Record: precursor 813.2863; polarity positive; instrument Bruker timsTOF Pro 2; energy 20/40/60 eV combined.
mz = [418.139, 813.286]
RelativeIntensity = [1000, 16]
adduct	[2M+Na]+
neutral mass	395.1481
formula	C21H21N3O5
